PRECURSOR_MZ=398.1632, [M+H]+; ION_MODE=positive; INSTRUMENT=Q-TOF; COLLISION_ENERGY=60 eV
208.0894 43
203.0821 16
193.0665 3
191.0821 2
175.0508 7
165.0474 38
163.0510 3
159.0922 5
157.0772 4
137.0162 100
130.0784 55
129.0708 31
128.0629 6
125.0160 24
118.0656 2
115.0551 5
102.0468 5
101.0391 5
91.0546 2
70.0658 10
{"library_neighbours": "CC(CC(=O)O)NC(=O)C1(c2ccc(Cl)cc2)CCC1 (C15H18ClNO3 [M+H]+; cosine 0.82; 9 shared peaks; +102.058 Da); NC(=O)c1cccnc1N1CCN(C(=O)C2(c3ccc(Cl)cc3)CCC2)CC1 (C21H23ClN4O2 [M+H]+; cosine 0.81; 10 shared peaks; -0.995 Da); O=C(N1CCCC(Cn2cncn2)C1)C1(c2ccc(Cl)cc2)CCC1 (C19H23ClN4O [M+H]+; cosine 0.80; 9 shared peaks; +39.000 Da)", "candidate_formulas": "C22H24ClN3O2 (+0.6 ppm), C16H25F2NO8 (+2.8 ppm), C20H28FNO2S2 (+3.5 ppm); 107 CHNOPSFCl formulas within 10 ppm", "formula": "C22H24ClN3O2", "fragments": "208.0894 C12H15ClN+; 137.0162 C8H6Cl+; 130.0784 C10H10+", "diagnostic_ions": "125.0160 = chlorobenzyl", "smiles": "CCn1c(CN2CCC(c3ccc(Cl)cc3)CC2)nc2cc(C(=O)O)ccc21", "name": "2-{[4-(4-chlorophenyl)piperidin-1-yl]methyl}-1-ethyl-1H-1,3-benzodiazole-5-carboxylic acid"}
